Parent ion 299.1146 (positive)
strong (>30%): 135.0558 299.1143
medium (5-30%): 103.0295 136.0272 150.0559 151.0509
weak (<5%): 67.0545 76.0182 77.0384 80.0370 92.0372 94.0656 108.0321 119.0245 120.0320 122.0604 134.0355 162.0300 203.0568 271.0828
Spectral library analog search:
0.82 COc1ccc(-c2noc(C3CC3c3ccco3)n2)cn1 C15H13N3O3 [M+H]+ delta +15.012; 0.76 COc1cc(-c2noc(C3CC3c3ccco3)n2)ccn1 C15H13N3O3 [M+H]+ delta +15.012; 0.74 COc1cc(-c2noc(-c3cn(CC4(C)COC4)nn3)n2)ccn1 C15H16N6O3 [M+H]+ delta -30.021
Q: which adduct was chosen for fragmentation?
[M+H]+
Elemental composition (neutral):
C15H14N4O3
Assign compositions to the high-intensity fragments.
271.0828 C13H11N4O3+
Which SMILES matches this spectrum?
COc1ccc(-c2noc(-c3noc4c3CCCC4)n2)cn1
Instrument:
Bruker timsTOF Pro 2
Which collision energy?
20/40/60 eV combined
Collision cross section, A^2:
174.2
